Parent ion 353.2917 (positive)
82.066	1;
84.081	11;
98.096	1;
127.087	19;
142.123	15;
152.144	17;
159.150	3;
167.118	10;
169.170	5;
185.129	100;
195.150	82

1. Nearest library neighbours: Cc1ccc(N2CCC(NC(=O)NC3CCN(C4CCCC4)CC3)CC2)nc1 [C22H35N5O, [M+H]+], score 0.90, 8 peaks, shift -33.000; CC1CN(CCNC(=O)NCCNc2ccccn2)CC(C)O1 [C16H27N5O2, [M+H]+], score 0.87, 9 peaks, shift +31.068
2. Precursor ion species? [M+H]+
3. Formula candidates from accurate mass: C12H36N10S (-0.3 ppm), C16H37FN4O3 (-1.5 ppm), C19H36N4O2 (+1.7 ppm), C24H36N2 (-9.7 ppm); 9 CHNOPSFCl formulas within 10 ppm
4. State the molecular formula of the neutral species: C19H36N4O2
5. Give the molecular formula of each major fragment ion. 195.150 C11H19N2O+; 185.129 C9H17N2O2+; 152.144 C10H18N+; 142.123 C8H16NO+; 127.087 C6H11N2O+
6. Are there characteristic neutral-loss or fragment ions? 84.081 = tetrahydropyridinium (piperidine type)
7. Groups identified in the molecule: alcohol; tertiary amine; urea; piperidine
8. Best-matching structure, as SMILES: C1CCCC1N1CCC(NC(=O)NCC2CCN(CCO)CC2)CC1
9. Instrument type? Bruker timsTOF Pro 2
10. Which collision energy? 40 eV
11. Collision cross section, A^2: 190.3
